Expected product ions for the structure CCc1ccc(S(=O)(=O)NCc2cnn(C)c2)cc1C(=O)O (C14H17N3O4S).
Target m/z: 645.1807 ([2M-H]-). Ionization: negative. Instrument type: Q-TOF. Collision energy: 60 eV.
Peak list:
mz <- c(63.963, 120.082, 174.034, 182.027, 184.043, 184.052)
intensity <- c(3, 3, 13, 3, 100, 15)
